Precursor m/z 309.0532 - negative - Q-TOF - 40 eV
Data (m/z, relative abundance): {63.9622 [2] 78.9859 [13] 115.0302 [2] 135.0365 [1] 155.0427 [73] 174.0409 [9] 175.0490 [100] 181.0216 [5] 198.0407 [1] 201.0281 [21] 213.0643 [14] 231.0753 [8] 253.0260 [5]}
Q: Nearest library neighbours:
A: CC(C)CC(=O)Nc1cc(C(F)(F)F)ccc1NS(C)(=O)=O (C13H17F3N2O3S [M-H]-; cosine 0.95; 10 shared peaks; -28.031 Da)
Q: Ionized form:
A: [M-H]-
Q: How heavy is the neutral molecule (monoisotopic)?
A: 310.0599
Q: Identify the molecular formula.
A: C11H13F3N2O3S
Q: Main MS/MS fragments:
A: 201.0281 C8H4F3N2O-, 175.0490 C7H6F3N2-, 155.0427 C7H5F2N2-
Q: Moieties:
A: amide; aniline nitrogen; sulfonamide; benzene ring; trifluoromethyl
Q: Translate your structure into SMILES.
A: CCC(=O)Nc1cc(C(F)(F)F)ccc1NS(C)(=O)=O
